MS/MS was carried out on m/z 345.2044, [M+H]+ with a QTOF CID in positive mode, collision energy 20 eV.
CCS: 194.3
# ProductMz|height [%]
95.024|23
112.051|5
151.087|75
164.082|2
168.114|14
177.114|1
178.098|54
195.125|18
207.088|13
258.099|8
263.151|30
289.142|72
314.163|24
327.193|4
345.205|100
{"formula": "C17H24N6O2", "smiles": "CN1C(=O)CC(NC(=O)c2cnn(C(C)(C)C)c2)C1c1ccnn1C", "name": "1-tert-butyl-N-[(2R,3R)-1-methyl-2-(1-methyl-1H-pyrazol-5-yl)-5-oxopyrrolidin-3-yl]-1H-pyrazole-4-carboxamide"}
